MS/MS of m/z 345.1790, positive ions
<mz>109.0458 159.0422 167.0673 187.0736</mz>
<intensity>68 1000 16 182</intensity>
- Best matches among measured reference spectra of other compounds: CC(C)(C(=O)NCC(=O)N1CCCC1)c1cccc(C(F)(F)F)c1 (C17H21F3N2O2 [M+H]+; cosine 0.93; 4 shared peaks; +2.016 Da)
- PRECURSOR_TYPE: [M+H]+
- Formulas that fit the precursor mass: C17H23F3N2O2 (+1.6 ppm), C11H25FN4O7 (+2.9 ppm), C15H28F3O3P (-3.2 ppm), C12H26F2N4O3S (+6.8 ppm); 49 CHNOPSFCl formulas within 10 ppm
- What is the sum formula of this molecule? C17H23F3N2O2
- Key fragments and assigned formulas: 187.0736 C10H10F3+
- Which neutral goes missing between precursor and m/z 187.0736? C7H14N2O2
- Which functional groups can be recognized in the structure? amide; benzene ring; trifluoromethyl
- Structure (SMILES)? CC(C)NC(=O)CCNC(=O)C(C)(C)c1cccc(C(F)(F)F)c1
- Known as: 2-methyl-N-{2-[(propan-2-yl)carbamoyl]ethyl}-2-[3-(trifluoromethyl)phenyl]propanamide
- MS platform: Bruker timsTOF Pro 2
- CE: 60 eV
- CCS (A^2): 184.5
